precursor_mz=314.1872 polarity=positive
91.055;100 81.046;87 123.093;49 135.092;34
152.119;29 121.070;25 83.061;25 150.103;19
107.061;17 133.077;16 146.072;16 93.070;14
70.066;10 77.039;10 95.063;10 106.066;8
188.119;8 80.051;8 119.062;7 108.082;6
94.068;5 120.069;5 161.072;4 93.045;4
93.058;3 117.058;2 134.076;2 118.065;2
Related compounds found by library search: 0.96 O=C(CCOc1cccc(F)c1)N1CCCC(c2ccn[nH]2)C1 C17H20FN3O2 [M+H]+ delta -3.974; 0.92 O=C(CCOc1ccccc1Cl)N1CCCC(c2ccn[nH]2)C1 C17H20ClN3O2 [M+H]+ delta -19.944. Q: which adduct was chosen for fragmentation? [M+H]+. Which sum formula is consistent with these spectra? C18H23N3O2. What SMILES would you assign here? Cc1ccc(OCCC(=O)N2CCCC(c3ccn[nH]3)C2)cc1. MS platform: Bruker timsTOF Pro 2. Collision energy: 60 eV. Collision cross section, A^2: 166.3.
